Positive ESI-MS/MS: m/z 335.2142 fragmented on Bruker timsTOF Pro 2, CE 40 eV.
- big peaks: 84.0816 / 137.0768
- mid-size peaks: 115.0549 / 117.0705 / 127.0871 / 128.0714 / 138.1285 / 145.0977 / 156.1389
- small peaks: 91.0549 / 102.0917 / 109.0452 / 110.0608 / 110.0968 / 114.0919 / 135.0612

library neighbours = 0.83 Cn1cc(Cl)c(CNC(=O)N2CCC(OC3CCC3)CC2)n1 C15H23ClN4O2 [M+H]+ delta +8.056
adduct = [M+H]+
formula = C19H27FN2O2
fragments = 145.0977 C6H13N2O2+, 137.0768 C9H10F+, 84.0816 C5H10N+
diagnostic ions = 84.0816 = tetrahydropyridinium (piperidine type)
rdbe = 7
name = 3-cyclobutoxy-N-[(1R)-1-(4-fluoro-3-methylphenyl)ethyl]piperidine-1-carboxamide
smiles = Cc1cc(C(C)NC(=O)N2CCCC(OC3CCC3)C2)ccc1F
